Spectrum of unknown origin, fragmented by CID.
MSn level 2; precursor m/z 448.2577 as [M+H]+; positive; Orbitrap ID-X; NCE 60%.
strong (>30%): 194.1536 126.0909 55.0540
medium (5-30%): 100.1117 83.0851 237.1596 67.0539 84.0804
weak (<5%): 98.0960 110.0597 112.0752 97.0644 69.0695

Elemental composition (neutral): C27H33N3O3. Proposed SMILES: C1Cc2cc(-c3cccc(NC(=O)N4CCC(C(=O)N5CCC(C)CC5)CC4)c3)ccc2O1.
